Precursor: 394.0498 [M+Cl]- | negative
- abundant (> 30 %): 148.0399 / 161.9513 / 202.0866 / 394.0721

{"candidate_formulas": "C10H15F6NO6 (+0.1 ppm), C15H19Cl2N3O3 (+0.1 ppm), C10H19Cl2F4N3O2 (+3.8 ppm), C19H10FN5O2 (-4.0 ppm); 56 CHNOPSFCl formulas within 5 ppm", "formula": "C15H19Cl2N3O3", "smiles": "CN1CC(C(=O)NC(C)(C)COc2ncc(Cl)cc2Cl)CC1=O", "instrument": "Orbitrap ID-X", "collision_energy": "stepped or merged NCE 15/20/60"}
